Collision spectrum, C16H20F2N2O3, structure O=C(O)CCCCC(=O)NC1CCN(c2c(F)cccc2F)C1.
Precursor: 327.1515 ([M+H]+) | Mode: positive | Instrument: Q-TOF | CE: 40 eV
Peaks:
productMz: 83.050, ab: 5
productMz: 101.060, ab: 7
productMz: 111.045, ab: 5
productMz: 140.032, ab: 27
productMz: 142.047, ab: 9
productMz: 180.063, ab: 5
productMz: 182.079, ab: 100
productMz: 199.105, ab: 3
Ion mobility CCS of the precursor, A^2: 171.1
